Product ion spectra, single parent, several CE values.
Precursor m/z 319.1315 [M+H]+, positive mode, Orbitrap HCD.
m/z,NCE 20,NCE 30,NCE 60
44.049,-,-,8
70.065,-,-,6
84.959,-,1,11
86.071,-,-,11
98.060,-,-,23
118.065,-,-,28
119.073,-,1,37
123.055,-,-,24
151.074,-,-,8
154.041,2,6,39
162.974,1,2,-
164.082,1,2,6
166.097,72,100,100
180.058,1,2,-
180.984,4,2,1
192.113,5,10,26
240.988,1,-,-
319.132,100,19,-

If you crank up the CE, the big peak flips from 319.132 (C16H20ClN4O+) to 166.097 (C8H12N3O+).
fragments: 192.113 C10H14N3O+, 166.097 C8H12N3O+, 154.041 C8H9ClN+, 123.055 C6H7N2O+, 119.073 C8H9N+, 118.065 C8H8N+
formula: C16H19ClN4O
smiles: CCc1cc(=O)nc(N2CCN(c3ccccc3Cl)CC2)[nH]1
